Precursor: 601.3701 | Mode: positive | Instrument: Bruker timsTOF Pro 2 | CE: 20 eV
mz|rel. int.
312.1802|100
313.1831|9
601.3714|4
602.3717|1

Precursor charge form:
[2M+Na]+
Predicted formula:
C15H23N5O
Report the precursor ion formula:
C30H46N10NaO2+
